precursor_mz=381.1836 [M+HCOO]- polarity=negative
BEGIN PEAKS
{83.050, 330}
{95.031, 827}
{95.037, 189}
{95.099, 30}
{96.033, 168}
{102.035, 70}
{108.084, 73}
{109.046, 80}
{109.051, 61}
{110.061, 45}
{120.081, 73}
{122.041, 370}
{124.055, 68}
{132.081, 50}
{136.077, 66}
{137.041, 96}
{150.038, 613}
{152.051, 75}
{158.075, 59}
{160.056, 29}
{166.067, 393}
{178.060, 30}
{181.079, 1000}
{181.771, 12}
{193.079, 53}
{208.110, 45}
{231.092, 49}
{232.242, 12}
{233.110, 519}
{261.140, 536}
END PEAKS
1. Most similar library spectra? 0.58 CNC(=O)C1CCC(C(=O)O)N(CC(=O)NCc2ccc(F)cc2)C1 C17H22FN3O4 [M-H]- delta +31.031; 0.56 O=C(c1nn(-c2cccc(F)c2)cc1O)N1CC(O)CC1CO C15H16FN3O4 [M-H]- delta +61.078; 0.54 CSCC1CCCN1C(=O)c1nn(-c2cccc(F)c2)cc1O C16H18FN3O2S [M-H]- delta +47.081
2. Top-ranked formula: C18H25FN2O3
3. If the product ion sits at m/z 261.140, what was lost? CH9FO5
4. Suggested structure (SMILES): O=C(CN1CCCC1C1COCCC1O)NCc1ccc(F)cc1
5. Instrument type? Bruker timsTOF Pro 2
6. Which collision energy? 60 eV
7. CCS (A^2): 186.6
